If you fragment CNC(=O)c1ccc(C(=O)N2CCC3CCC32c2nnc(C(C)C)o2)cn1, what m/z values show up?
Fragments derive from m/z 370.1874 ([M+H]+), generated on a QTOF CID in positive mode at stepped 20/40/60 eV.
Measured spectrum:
MZ 80.0503 INT 7;
MZ 106.0293 INT 10;
MZ 108.0451 INT 11;
MZ 135.0563 INT 10;
MZ 163.0511 INT 66;
MZ 191.1195 INT 12;
MZ 300.1466 INT 21;
MZ 370.1883 INT 100
